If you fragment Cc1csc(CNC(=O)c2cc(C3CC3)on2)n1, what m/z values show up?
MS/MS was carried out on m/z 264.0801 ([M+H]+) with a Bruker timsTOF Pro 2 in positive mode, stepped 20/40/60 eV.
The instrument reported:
mz_array: [70.996, 72.003, 85.011, 112.022, 264.081]
intensity_array: [9, 15, 4, 100, 22]
label: [null, null, null, "C5H6NS+", "C12H14N3O2S+"]
Ion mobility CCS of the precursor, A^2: 161.6
